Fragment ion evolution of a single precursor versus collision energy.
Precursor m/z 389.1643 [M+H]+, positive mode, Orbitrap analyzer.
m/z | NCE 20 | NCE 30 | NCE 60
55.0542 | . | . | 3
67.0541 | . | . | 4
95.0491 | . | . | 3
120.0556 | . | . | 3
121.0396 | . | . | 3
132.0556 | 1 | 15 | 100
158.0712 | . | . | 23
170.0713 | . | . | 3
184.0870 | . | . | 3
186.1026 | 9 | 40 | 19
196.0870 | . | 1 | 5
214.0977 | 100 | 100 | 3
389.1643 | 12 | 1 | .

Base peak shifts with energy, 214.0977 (C12H12N3O+) first, then 132.0556 (C7H6N3+) at the top of the ramp.
Q: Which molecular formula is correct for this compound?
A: C19H24N4O3S
Q: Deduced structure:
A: N#Cc1ccc(N2CCC(C(=O)N(C3CC3)C3CCS(=O)(=O)C3)CC2)nc1
